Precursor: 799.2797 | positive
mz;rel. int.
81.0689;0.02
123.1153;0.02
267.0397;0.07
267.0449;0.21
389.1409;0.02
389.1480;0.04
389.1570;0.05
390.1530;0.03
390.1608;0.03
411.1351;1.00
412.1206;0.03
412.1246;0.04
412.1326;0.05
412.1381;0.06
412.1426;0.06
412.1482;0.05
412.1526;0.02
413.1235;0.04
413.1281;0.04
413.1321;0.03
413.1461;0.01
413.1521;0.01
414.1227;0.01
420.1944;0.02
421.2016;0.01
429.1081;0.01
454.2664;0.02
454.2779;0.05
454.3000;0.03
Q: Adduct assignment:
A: [2M+Na]+
Q: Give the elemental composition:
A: C20H24N2O4S
Q: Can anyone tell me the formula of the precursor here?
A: C40H48N4NaO8S2+
Q: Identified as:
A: N-{4-[(1-{bicyclo[2.2.1]heptan-2-yl}ethyl)sulfamoyl]phenyl}furan-2-carboxamide
Q: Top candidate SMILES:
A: CC(NS(=O)(=O)c1ccc(NC(=O)c2ccco2)cc1)C1CC2CCC1C2
Q: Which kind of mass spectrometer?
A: Bruker timsTOF Pro 2
Q: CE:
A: 40 eV
Q: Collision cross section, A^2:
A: 293.5
